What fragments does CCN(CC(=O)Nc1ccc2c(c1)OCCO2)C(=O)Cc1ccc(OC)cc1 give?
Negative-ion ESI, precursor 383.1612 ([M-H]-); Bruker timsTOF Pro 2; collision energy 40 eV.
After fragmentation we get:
major, above 30% of base peak:
235.108 [C12H15N2O3-],218.094 [C13H14O3-],207.077 [C10H11N2O3-],107.062 [C6H7N2-]
moderate, 5-30%:
149.012 [C7H3NO3-],118.066 [C8H8N-],116.051 [C8H6N-],84.045 [C4H6NO-]
CCS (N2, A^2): 202.4
